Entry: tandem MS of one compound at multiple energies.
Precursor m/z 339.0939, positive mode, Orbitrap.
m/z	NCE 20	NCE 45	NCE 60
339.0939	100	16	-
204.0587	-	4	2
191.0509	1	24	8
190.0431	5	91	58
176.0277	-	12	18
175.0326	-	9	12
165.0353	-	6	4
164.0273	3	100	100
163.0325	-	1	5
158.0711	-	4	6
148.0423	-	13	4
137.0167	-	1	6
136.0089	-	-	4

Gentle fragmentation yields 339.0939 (C14H19N4O2S2+) as the main ion, while stronger fragmentation makes 164.0273 (C7H6N3S+) the main ion.
Adduct: [M+H]+
Fragments: 191.0509 C9H9N3S+; 190.0431 C9H8N3S+; 176.0277 C8H6N3S+; 175.0326 C9H7N2S+; 164.0273 C7H6N3S+; 148.0423 C5H10NO2S+
Formula: C14H18N4O2S2
Smiles: CN(CC1CN(c2ncnc3ccsc23)C1)S(=O)(=O)C1CC1
